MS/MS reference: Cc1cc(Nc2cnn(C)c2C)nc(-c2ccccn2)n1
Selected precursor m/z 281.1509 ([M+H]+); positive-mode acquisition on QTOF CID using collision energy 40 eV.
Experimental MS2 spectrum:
95.061 61
105.046 56
133.077 17
160.088 93
170.072 58
172.087 16
187.099 49
199.099 100
213.114 41
223.099 18
224.096 17
225.111 19
226.111 31
237.114 31
254.141 20
281.152 97
CCS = 169.6
